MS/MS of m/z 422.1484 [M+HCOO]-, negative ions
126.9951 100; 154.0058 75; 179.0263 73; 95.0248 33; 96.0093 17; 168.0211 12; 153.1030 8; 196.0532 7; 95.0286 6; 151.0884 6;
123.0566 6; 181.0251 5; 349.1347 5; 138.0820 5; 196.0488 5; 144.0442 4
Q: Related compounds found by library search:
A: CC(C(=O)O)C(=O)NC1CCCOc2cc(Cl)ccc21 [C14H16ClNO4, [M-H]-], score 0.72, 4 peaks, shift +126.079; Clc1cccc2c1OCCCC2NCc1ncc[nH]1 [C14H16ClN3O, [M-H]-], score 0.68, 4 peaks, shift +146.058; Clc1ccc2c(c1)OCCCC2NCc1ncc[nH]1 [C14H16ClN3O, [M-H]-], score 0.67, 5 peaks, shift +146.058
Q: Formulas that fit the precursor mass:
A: C19H24ClN3O3 (-1.1 ppm), C13H25ClN7O2P (+1.6 ppm), C25H19N3O (-6.9 ppm); 92 CHNOPSFCl formulas within 10 ppm
Q: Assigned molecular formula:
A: C19H24ClN3O3
Q: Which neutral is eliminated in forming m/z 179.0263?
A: C10H17N3O4
Q: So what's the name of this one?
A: 3-(3-tert-butyl-1,2,4-oxadiazol-5-yl)-N-(8-chloro-2,3,4,5-tetrahydro-1-benzoxepin-5-yl)propanamide
Q: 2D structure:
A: N(C(=O)CCc1nc(C(C)(C)C)no1)C1CCCOc2cc(Cl)ccc21
Q: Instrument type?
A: Bruker timsTOF Pro 2
Q: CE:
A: 60 eV
Q: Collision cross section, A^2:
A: 207.8
